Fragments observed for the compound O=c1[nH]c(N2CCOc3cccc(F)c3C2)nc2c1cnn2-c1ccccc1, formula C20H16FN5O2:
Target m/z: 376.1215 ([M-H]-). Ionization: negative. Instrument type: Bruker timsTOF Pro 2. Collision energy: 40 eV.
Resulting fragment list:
m/e,INTENSITY
252.0895,999
210.0673,146
67.0306,85
225.0780,35
93.0094,20
